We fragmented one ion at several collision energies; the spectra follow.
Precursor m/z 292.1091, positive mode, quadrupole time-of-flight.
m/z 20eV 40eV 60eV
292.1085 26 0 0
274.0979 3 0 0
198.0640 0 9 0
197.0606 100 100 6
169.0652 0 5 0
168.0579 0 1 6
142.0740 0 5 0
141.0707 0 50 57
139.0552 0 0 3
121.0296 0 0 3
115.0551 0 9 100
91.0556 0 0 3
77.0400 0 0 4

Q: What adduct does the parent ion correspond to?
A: [M+H]+
Q: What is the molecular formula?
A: C17H13N3O2
Q: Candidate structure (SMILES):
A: O=C(Nc1ncccn1)c1ccc(Oc2ccccc2)cc1
